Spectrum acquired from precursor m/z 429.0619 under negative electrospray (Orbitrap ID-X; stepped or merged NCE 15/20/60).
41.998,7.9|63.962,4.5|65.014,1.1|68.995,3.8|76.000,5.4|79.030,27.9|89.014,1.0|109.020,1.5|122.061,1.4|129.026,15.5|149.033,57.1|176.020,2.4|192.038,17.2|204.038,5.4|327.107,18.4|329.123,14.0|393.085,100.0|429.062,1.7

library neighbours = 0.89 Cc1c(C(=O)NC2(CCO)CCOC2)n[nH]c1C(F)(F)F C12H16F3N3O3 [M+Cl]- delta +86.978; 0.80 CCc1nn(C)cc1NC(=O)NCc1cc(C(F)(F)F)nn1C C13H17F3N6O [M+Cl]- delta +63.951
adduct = [M+Cl]-
neutral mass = 394.0923
formula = C14H17F3N4O4S
fragments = 393.085 C14H16F3N4O4S-, 149.033 C5H4F3N2-, 79.030 C4H3N2-
smiles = CNC(=O)C1CCS(=O)(=O)C12CN(C(=O)c1n[nH]c(C(F)(F)F)c1C)C2
